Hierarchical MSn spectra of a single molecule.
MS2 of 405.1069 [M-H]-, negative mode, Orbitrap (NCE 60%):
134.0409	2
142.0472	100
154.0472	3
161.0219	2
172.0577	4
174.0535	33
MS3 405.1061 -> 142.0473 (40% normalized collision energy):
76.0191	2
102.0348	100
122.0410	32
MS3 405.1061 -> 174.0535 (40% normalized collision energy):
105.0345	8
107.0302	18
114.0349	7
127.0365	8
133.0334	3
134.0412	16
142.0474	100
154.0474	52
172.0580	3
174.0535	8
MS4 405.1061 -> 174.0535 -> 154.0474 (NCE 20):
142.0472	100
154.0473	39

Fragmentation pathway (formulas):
C20H16F3N2O4- -(C13H10FNO4)-> C7H6F2N-
C20H16F3N2O4- -(C12H9NO4)-> C8H7F3N- -(FH)-> C8H6F2N-
Q: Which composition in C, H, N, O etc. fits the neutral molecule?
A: C20H17F3N2O4
Q: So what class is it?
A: Benzene and substituted derivatives / Anilides
Q: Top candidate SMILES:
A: COc1cccc2c1c(O)c(C(=O)N(C)c1ccc(C(F)(F)F)cc1)c(=O)n2C
Q: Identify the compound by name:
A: Tasquinimod
